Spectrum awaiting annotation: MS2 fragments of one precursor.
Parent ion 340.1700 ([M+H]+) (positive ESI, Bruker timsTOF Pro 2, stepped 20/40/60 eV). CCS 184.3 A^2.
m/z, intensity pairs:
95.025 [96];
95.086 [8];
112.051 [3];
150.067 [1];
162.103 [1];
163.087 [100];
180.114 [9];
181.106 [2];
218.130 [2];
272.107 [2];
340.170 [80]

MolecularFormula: C16H25N3O3S
Candidate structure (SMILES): C1CCC(n2ccc(C(=O)NC3CCS(=O)(=O)C(C)(C)C3)n2)C1
